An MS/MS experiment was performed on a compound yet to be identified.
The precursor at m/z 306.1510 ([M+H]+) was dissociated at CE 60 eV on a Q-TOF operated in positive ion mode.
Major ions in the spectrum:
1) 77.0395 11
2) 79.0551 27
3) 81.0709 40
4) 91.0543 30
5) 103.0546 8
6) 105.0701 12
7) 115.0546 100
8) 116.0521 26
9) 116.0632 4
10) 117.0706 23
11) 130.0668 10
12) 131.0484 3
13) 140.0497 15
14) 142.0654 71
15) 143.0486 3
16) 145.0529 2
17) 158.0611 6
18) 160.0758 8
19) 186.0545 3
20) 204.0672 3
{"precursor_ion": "C17H21FNO3+", "formula": "C17H20FNO3", "groups": "carboxylic acid, amide, benzene ring", "name": "2-(3-fluorocyclohexanecarbonyl)-1,2,3,4-tetrahydroisoquinoline-7-carboxylic acid", "smiles": "O=C(O)c1ccc2c(c1)CN(C(=O)C1CCCC(F)C1)CC2"}
